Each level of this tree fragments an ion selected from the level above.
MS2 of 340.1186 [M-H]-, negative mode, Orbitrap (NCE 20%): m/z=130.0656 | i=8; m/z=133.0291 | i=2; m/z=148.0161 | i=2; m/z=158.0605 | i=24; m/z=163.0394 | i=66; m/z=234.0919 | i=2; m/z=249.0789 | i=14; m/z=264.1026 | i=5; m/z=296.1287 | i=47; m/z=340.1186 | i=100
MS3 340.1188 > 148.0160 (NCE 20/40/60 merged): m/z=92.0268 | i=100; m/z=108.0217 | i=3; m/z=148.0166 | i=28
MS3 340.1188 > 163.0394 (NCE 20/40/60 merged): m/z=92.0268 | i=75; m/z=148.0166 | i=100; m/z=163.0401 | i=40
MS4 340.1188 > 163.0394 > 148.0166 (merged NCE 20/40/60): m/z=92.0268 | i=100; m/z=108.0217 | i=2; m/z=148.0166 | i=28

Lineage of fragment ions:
C19H18NO5- -(C11H14NO2)-> C8H4O3-
C19H18NO5- -(C10H11NO2)-> C9H7O3- -(CH3)-> C8H4O3-
- What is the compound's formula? C19H19NO5
- Output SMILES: c1cc2c(c(C(=O)O)c1)CCN(C(=O)c1cc(OC)ccc1OC)C2
